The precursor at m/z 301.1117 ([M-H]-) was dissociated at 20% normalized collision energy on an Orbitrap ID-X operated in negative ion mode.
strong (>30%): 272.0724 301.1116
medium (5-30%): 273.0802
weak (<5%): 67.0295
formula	C15H18N4OS
fragments	273.0802 C13H13N4OS-; 272.0724 C13H12N4OS-; 67.0295 C3H3N2-
rdbe	9
groups	benzene ring, imidazole, thiazole
smiles	c1ccc2sc(NCCCn3ccnc3)nc2c1OCC
name	N-(3-(1H-imidazol-1-yl)propyl)-4-ethoxybenzo[d]thiazol-2-amine
